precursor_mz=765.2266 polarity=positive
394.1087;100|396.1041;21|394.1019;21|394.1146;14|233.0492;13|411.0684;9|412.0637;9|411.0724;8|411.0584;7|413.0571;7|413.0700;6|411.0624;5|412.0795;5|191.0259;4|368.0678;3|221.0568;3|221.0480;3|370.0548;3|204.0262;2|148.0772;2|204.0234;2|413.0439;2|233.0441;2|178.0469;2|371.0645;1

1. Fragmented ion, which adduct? [2M+Na]+
2. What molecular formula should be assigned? C20H21NO4S
3. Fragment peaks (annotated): 394.1087 C20H21NNaO4S+
4. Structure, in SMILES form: COc1ccc(CCNS(=O)(=O)c2ccc3ccccc3c2)cc1OC
5. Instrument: Bruker timsTOF Pro 2
6. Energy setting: 60 eV
7. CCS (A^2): 265.2
